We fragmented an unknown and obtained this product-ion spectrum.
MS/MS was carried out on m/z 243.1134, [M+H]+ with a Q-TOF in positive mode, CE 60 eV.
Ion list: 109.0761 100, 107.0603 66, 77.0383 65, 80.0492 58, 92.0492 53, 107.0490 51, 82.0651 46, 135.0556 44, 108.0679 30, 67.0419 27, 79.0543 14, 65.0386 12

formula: C14H14N2O2
smiles: Cc1ccncc1NC(=O)Cc1cccc(O)c1
name: 2-(3-hydroxyphenyl)-N-(4-methylpyridin-3-yl)acetamide
